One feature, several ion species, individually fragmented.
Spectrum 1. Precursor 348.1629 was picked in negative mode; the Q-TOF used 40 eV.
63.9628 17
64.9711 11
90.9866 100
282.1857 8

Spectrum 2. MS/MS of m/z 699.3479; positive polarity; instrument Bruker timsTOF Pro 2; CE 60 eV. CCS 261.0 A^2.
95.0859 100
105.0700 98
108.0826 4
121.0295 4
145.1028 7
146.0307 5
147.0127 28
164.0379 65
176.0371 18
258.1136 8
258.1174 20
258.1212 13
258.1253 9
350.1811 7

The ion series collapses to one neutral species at 349.1702 from 348.1629 as [M-H]-, 349.1703 from 699.3479 as [2M+H]+.
1. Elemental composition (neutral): C19H27NO3S
2. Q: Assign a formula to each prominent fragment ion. from the [M-H]- precursor, 282.1857 C19H24NO-, 90.9866 C2H3O2S-, 64.9711 HO2S-, 63.9628 O2S-
3. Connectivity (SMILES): Cc1ccccc1C1(CNC(=O)C2CCS(=O)(=O)C2)CCCCC1
